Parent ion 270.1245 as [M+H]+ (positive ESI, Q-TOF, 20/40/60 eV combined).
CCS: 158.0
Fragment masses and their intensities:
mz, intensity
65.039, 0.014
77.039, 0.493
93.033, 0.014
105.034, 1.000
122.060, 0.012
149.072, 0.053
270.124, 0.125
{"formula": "C15H15N3O2", "smiles": "Cc1noc(C23CC(CN2C(=O)c2ccccc2)C3)n1"}
